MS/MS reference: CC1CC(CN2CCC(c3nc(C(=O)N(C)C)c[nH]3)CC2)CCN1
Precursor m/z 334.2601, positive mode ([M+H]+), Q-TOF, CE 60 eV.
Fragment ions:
80.0497 = 3
82.0658 = 3
83.0869 = 4
95.0857 = 5
110.0972 = 14
112.1127 = 100
150.0675 = 3
176.0825 = 2
178.0985 = 5
CCS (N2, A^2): 178.7
